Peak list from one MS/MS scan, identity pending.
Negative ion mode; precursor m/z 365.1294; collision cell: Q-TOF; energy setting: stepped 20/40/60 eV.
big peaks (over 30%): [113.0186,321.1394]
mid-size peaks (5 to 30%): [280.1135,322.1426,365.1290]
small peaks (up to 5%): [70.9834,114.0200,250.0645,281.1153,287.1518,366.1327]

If [M-H]- is correct, the neutral compound is 365.1294 + 1.0073 = 366.1367 Da.
Elemental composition C16H22N4O4S (+1.4 ppm, RDBE 8), picked from 94 formulas within 10 ppm.
Taking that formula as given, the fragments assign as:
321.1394 C15H21N4O2S-, loss of carbon dioxide (CO2)
113.0186 C4H5N2S-, loss of C12H16N2O4
Fragment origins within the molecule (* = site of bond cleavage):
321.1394 *c1csc(CNC(=O)C2CCCN(C(=O)N3CCCC3)C2)n1
113.0186 *NCc1nc(*)cs1
Formula C16H22N4O4S - structure O=C(O)c1csc(CNC(=O)C2CCCN(C(=O)N3CCCC3)C2)n1.
